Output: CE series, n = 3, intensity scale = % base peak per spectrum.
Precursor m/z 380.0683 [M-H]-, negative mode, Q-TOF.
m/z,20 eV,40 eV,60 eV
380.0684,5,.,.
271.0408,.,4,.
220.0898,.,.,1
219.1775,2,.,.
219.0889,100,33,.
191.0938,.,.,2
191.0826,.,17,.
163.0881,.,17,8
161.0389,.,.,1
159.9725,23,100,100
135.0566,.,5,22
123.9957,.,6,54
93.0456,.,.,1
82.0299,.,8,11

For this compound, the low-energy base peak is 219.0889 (C10H11N4O2-) and the high-energy base peak is 159.9725 (C6H4Cl2N-).
Question: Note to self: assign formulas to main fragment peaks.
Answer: 219.0889 C10H11N4O2-, 159.9725 C6H4Cl2N-, 135.0566 C7H7N2O-, 123.9957 C6H3ClN-, 82.0299 C4H4NO-
Question: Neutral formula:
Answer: C16H17Cl2N5O2
Question: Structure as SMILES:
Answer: Cc1n[nH]nc1C(=O)N1CCCCC1C(=O)Nc1ccc(Cl)cc1Cl
Question: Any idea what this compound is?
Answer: N-(2,4-dichlorophenyl)-1-(5-methyl-2H-1,2,3-triazole-4-carbonyl)piperidine-2-carboxamide
